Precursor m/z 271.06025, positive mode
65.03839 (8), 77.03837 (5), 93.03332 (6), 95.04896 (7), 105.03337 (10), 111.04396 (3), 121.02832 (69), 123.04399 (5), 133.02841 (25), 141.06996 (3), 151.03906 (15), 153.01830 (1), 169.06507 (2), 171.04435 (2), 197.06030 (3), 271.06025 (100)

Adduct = [M+H]+
Formula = C15H10O5
Fragments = 93.03332 C6H5O+; 77.03837 C6H5+; 65.03839 C5H5+
Rdbe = 11
Smiles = O=c1cc(-c2ccc(O)c(O)c2O)oc2ccccc12
Name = 2-D08
Instrument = Orbitrap ID-X
Collision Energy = stepped or merged NCE 20/60
